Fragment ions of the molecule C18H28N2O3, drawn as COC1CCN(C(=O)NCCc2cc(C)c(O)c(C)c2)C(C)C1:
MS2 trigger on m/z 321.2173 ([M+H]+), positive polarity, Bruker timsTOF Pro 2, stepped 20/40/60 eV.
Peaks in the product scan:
pk 81.070 5 = C6H9+, pk 98.097 100 = C6H12N+, pk 114.055 20 = C5H8NO2+, pk 130.123 98 = C7H16NO+, pk 149.096 10 = C10H13O+, pk 156.102 35 = C8H14NO2+, pk 321.218 25 = C18H29N2O3+
CCS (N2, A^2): 177.7
